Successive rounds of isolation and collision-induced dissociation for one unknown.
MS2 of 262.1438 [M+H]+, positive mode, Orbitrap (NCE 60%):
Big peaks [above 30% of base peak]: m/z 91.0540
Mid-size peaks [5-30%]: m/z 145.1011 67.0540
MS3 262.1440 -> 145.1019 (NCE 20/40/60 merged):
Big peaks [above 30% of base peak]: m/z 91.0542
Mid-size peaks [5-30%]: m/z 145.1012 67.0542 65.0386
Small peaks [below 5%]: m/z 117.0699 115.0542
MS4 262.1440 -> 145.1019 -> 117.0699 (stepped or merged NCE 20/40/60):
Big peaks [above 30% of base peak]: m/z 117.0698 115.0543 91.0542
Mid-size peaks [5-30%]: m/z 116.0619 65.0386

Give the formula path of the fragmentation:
C15H20NO3+ -(C4H7NO3)-> C11H13+ -(C2H4)-> C9H9+
Question: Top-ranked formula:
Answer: C15H19NO3
Question: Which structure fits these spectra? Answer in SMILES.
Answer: CN(CC(=O)O)C(=O)C1(c2ccccc2)CCCC1
